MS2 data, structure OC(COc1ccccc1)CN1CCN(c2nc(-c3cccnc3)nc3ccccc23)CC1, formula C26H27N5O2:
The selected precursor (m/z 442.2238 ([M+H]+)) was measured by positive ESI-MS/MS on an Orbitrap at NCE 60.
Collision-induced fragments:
strong (>30%): 206.071 249.114
medium (5-30%): 56.049 208.087 222.103 235.098 275.130
weak (<5%): 82.065 84.081 100.075 105.070 114.091 133.065 181.076 247.098 304.156
